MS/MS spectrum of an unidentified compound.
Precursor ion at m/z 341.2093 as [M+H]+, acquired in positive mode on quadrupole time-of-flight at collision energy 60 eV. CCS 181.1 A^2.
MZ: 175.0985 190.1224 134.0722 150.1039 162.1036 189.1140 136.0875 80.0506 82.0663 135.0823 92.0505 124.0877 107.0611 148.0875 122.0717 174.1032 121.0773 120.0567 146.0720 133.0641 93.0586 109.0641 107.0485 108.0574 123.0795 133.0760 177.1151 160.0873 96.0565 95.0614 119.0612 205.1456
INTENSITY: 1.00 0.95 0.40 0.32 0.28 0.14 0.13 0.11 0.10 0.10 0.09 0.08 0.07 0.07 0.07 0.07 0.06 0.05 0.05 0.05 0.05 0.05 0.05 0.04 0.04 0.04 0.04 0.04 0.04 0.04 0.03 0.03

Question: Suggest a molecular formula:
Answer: C18H24N6O
Question: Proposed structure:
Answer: C1CN(CC(=O)NCc2cccnc2)CCN1c1cc(C2CC2)n[nH]1
Question: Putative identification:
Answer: 2-[4-(3-cyclopropyl-1H-pyrazol-5-yl)piperazin-1-yl]-N-[(pyridin-3-yl)methyl]acetamide
